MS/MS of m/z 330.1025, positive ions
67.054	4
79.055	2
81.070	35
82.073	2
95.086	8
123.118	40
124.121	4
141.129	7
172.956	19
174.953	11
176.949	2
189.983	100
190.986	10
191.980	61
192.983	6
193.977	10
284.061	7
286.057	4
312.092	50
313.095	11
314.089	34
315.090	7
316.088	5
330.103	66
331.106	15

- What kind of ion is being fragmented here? [M+H]+
- Elemental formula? C16H21Cl2NO2
- Which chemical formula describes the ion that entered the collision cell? C16H22Cl2NO2+
- Fragment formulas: 312.092 C16H20Cl2NO+; 189.983 C7H6Cl2NO+; 123.118 C9H15+
- What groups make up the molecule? amide; alcohol; benzene ring; aryl chloride
- Compound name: 2,4-dichloro-N-(1-cyclohexyl-3-hydroxypropyl)benzamide
- Identify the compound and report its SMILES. O=C(NC(CCO)C1CCCCC1)c1ccc(Cl)cc1Cl
- Which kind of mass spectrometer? Bruker timsTOF Pro 2
- Which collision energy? 20 eV
- Collision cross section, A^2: 175.6
